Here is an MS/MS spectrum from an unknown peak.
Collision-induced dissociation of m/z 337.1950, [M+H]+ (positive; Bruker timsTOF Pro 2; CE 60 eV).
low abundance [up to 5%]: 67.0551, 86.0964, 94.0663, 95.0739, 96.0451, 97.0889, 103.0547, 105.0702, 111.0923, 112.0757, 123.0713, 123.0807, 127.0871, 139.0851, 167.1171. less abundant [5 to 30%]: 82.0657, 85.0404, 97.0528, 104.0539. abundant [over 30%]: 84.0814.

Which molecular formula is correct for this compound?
C18H28N2O2S
What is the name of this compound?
2-amino-1-[4-(2,5-dimethylphenoxy)piperidin-1-yl]-4-(methylsulfanyl)butan-1-one
Compound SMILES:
CSCCC(N)C(=O)N1CCC(Oc2cc(C)ccc2C)CC1
